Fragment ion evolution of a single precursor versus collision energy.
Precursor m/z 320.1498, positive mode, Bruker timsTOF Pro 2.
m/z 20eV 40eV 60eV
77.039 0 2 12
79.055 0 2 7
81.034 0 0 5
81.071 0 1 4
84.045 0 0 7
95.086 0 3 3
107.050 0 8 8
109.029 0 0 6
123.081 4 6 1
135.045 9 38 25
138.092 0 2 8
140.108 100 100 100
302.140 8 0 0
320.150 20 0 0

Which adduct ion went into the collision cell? [M+H]+
Which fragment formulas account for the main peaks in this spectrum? 140.108 C8H14NO+, 135.045 C8H7O2+, 77.039 C6H5+
Which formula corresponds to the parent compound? C17H21NO5
Q: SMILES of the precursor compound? O=C(O)CCC1CCCCN1C(=O)C1COc2ccccc2O1
